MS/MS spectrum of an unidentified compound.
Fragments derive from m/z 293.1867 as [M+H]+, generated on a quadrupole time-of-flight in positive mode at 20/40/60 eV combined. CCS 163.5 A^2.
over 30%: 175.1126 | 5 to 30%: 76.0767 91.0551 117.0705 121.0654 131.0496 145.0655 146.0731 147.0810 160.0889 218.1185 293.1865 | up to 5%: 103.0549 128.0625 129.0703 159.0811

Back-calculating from [M+H]+, 293.1867 - 1.0073 yields a neutral mass of 292.1794 Da.
Note: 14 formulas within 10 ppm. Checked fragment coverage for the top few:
C16H24N2O3 +2.5 ppm, 85%
C11H25ClN6O +5.4 ppm, 45%
C10H25N6O2P +6.0 ppm, 65%
C9H21FN8O2 +7.8 ppm, 73%
C11H22F2N6O -9.9 ppm, 57%
We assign C16H24N2O3, which fits the MS/MS peaks best (+2.5 ppm; RDBE = 6).
Fragment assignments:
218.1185 C13H16NO2+, loss of C3H9NO
175.1126 C12H15O+, loss of C4H10N2O2
160.0889 C11H12O+, loss of C5H13N2O2
146.0731 C10H10O+, loss of C6H15N2O2
145.0655 C10H9O+, loss of C6H16N2O2
121.0654 C8H9O+, loss of C8H16N2O2
76.0767 C3H10NO+, loss of C13H15NO2
Matched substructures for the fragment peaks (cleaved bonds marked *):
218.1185 *C(=O)NCC1CCCc2cc(OC)ccc21
175.1126 *CC1CCCc2cc(OC)ccc21
160.0889 *C1CCCc2cc(OC)ccc21
146.0731 *Oc1ccc2c(c1)CCCC2*
Answer: 3-(1-hydroxypropan-2-yl)-1-[(6-methoxy-1,2,3,4-tetrahydronaphthalen-1-yl)methyl]urea; C16H24N2O3; COc1ccc2c(c1)CCCC2CNC(=O)NC(C)CO
Why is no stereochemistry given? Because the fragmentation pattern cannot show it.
